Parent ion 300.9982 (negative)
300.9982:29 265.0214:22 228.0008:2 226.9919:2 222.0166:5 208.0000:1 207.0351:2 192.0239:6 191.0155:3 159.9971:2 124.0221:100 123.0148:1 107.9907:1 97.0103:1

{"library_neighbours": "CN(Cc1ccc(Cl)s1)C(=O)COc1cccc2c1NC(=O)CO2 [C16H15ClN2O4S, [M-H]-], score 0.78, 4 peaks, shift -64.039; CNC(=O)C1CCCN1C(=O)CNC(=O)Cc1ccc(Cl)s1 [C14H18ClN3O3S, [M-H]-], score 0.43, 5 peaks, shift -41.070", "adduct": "[M-H]-", "neutral_mass": "302.0063", "formula": "C10H11ClN4OS2", "smiles": "Cc1nnc(NC(=O)N(C)Cc2ccc(Cl)s2)s1", "instrument": "Bruker timsTOF Pro 2", "collision_energy": "20 eV", "ccs": "178.1"}
